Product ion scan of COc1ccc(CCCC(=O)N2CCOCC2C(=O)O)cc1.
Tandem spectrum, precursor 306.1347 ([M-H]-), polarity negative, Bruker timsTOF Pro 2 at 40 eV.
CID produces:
abundant [> 30 %]:
106.0417 [C7H6O-] 193.0870
less abundant [5–30 %]:
130.0507 [C5H8NO3-]
low abundance [≤ 5 %]:
121.0654 [C8H9O-] 175.0765 [C11H11O2-]
